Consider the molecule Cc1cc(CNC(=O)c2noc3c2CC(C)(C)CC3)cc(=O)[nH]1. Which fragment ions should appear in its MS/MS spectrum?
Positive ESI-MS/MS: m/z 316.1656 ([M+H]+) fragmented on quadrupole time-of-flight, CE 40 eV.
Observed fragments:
mz & Relative intensity % & Annotation \\
91.0550 & 6 &  \\
94.0658 & 31 & C6H8N+ \\
104.0501 & 6 & C7H6N+ \\
107.0862 & 10 &  \\
110.0608 & 9 & C6H8NO+ \\
119.0611 & 9 & C7H7N2+ \\
122.0606 & 20 & C7H8NO+ \\
123.0683 & 37 & C7H9NO+ \\
125.0968 & 6 &  \\
137.0717 & 7 & C7H9N2O+ \\
147.0558 & 24 & C8H7N2O+ \\
150.0920 & 6 & C9H12NO+ \\
152.1076 & 18 & C9H14NO+ \\
165.0664 & 100 & C8H9N2O2+ \\
178.0868 & 36 & C10H12NO2+ \\
316.1662 & 7 & C17H22N3O3+ \\
Collision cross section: 187.5
